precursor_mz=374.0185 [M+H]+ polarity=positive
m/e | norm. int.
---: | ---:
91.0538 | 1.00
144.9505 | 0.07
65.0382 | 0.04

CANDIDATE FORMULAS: C17H12ClN3OS2 (+0.5 ppm), C10H11F3N3O5PS (+0.8 ppm), C16H12N3O2PS2 (+1.0 ppm), C19H7ClF3NO2 (-1.4 ppm), C20H5F2N3OS (-2.5 ppm); 77 CHNOPSFCl formulas within 5 ppm
FORMULA: C17H12ClN3OS2
FRAGMENTS: 144.9505 C5H2ClOS+, 91.0538 C7H7+
SMILES: N#Cc1c(NCc2ccccc2)sc(C(=O)c2ccc(Cl)s2)c1N
INSTRUMENT: Orbitrap ID-X
COLLISION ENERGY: NCE 60
